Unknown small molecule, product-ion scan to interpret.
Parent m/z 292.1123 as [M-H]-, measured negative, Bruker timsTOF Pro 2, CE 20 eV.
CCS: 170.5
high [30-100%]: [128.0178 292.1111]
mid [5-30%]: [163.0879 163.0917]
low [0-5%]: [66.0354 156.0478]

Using [M-H]-, the arithmetic 292.1123 + 1.0073 gives 293.1196 Da for M.
formula_candidates=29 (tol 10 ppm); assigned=C14H19N3O2S; error=-0.8 ppm; rdbe=7
The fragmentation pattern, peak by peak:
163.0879 C9H11N2O-, loss of C5H7NOS
128.0178 C5H6NOS-, loss of C9H12N2O
Q: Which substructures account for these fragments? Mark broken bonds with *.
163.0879 *CCC(=O)NCCn1cccc1
128.0178 *n1c(C)c(C)sc1=O
Conclusion: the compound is Cc1sc(=O)n(CCC(=O)NCCn2cccc2)c1C, formula C14H19N3O2S.
